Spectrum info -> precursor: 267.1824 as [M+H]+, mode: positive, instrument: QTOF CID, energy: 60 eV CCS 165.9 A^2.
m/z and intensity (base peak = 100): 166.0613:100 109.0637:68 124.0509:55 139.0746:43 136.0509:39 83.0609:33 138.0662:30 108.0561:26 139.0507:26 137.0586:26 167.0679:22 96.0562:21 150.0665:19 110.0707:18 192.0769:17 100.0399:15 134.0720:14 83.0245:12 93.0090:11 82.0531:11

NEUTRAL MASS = 266.1743
PRECURSOR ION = C13H23N4O2+
FORMULA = C13H22N4O2
GROUPS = methoxy; tertiary amine; piperazine; pyrimidine
SMILES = COc1cc(OC)nc(N2CCN(C(C)C)CC2)n1
NAME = 4,6-dimethoxy-2-[4-(propan-2-yl)piperazin-1-yl]pyrimidine
